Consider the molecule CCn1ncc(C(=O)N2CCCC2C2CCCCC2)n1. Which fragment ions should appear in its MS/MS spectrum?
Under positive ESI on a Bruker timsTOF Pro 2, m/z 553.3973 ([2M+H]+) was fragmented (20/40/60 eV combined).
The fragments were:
30-100% | 277.2028
5-30% | 124.0508 / 153.0778
0-5% | 95.0858 / 141.0776
